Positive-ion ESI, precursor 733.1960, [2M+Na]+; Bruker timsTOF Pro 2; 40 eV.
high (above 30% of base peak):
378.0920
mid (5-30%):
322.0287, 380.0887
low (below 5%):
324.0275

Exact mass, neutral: 355.1024. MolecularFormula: C15H21N3O3S2. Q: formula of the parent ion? C30H42N6NaO6S4+.
